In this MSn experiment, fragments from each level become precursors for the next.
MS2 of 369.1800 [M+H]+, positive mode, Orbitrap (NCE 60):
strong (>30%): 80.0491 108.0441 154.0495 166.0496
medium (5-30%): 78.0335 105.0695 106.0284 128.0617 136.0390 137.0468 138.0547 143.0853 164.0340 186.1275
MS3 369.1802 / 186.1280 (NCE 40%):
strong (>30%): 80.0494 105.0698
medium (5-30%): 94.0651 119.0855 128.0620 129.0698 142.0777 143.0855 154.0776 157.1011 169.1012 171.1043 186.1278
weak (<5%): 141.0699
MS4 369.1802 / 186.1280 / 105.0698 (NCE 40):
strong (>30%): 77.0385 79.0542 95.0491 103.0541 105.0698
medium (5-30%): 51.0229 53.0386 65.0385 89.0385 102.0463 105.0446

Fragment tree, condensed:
C21H25N2O4+, minus C8H9NO4 gives C13H16N+, minus C5H7N gives C8H9+
1. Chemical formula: C21H24N2O4
2. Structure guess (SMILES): COC(=O)c1cncc(C(=O)N2CCC(C(O)c3ccccc3C)CC2)c1
